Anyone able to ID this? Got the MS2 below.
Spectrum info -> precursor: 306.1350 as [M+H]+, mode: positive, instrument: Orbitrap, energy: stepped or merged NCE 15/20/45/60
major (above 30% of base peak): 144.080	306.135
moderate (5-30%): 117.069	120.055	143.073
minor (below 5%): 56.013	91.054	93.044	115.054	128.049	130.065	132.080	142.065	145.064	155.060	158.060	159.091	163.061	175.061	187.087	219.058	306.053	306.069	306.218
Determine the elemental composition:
C17H15N5O
Resolved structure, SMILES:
O=C(NCCc1c[nH]c2ccccc12)c1ccc2nccn2n1
